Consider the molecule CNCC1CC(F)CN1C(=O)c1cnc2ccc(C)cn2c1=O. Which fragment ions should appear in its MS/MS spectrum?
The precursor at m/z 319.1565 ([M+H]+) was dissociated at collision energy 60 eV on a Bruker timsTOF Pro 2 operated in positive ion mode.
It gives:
65.039	3
82.066	3
92.050	100
119.061	10
123.092	3
133.076	7
143.099	8
161.071	9
Collision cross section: 178.6
